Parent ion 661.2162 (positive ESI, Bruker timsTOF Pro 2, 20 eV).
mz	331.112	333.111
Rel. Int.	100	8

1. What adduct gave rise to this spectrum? [2M+H]+
2. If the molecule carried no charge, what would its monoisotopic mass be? 330.1038
3. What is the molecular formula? C17H18N2O3S
